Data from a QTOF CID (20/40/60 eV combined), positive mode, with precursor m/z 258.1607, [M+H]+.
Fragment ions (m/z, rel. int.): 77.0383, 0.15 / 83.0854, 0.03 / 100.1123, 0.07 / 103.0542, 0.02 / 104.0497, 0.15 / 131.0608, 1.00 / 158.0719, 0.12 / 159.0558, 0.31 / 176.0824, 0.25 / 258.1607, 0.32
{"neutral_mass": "257.1528", "precursor_ion": "C15H20N3O+", "formula": "C15H19N3O", "rdbe": "8", "smiles": "O=C(Cc1n[nH]c2ccccc12)NC1CCCCC1"}
